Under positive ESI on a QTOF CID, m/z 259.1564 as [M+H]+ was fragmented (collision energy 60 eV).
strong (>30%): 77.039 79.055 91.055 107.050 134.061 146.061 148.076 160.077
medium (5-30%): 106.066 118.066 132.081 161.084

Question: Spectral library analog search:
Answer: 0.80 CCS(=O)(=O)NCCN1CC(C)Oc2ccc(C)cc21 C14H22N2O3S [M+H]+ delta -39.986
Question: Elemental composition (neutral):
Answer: C14H18N4O
Question: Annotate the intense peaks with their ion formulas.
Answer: 148.076 C9H10NO+; 134.061 C8H8NO+; 107.050 C7H7O+; 79.055 C6H7+; 77.039 C6H5+
Question: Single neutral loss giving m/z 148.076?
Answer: C5H9N3
Question: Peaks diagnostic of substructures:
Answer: 77.039 = phenyl
Question: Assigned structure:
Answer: Cc1ccc2c(c1)OC(C)CN2Cc1cnnn1C
